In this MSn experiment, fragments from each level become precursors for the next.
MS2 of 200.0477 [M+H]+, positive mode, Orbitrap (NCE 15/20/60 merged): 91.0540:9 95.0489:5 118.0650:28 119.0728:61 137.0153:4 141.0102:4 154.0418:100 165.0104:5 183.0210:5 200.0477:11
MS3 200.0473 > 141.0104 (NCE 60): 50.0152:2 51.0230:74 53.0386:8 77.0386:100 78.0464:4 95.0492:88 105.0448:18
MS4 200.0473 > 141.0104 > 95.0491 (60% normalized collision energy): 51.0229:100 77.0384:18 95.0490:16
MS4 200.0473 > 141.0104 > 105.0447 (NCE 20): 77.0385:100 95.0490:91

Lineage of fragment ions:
C9H11ClNO2+ -(C2H5NO)-> C7H6ClO+
Formula: C9H10ClNO2. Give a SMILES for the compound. NC(Cc1ccc(Cl)cc1)C(=O)O. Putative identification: Fenclonine.
